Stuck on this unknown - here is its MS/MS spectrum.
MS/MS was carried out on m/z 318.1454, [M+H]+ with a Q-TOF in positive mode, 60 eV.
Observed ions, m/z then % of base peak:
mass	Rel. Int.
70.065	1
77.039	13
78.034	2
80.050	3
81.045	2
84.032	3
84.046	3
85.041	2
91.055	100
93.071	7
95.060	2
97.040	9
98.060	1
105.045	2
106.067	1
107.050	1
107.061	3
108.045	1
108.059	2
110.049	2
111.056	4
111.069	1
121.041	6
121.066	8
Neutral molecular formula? C16H19N3O4. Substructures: amide, benzene ring, pyrazole. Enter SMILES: Cc1ccc(OCC(=O)NC2COCC2Oc2cn[nH]c2)cc1.
